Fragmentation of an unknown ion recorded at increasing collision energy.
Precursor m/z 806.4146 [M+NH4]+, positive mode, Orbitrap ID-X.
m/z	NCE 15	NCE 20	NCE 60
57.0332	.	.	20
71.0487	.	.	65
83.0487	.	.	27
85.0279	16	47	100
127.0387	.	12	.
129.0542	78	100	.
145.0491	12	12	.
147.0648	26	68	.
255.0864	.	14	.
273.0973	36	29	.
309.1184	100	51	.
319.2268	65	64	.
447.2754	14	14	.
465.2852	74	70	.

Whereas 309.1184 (C12H21O9+) is the most intense fragment under gentle conditions, 85.0279 (C4H5O2+) prevails under harsh ones.
Write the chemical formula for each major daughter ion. 465.2852 C26H41O7+; 447.2754 C26H39O6+; 319.2268 C20H31O3+; 309.1184 C12H21O9+; 273.0973 C12H17O7+; 255.0864 C12H15O6+; 147.0648 C6H11O4+; 145.0491 C6H9O4+. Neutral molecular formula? C38H60O17. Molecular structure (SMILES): C=C1CC23CCC4C(C)(C(=O)OC5OC(CO)C(O)C(O)C5O)CCCC4(C)C2CCC1(OC1OC(CO)C(O)C(O)C1OC1OC(C)C(O)C(O)C1O)C3. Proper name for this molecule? Dulcoside A.
